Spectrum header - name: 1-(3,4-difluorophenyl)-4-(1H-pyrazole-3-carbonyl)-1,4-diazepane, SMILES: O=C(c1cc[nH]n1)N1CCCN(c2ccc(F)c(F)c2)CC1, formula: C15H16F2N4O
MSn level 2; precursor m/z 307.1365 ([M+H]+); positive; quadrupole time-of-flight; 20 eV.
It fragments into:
mz | RA % | Ion
----- | ----- | -----
307.1373 | 100 | C15H17F2N4O+
152.0825 | 68 | C7H10N3O+
264.0952 | 21 | C13H12F2N3O+
95.0246 | 17 | C4H3N2O+
124.0513 | 11 | C5H6N3O+
178.0983 | 8 | C9H12N3O+
168.0628 | 7 | C9H8F2N+
211.1051 | 7 | C11H13F2N2+
CCS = 165.2
